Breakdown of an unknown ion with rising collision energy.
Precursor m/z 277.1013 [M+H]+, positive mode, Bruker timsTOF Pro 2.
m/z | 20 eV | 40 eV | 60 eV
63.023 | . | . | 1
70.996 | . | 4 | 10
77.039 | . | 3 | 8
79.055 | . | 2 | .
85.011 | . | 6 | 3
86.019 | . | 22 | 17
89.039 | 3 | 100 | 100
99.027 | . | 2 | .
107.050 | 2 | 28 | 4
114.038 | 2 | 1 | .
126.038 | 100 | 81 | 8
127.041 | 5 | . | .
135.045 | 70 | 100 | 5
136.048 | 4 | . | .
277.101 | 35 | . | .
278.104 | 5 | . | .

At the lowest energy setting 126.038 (C6H8NS+) is the base peak; at the highest, 89.039 (C7H5+) is.
What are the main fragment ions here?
135.045 C8H7O2+; 126.038 C6H8NS+; 107.050 C7H7O+; 89.039 C7H5+
Which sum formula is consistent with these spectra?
C14H16N2O2S
SMILES:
Cc1nc(CNC(=O)c2cccc(CO)c2)sc1C
Which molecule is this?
N-[(4,5-dimethyl-1,3-thiazol-2-yl)methyl]-3-(hydroxymethyl)benzamide
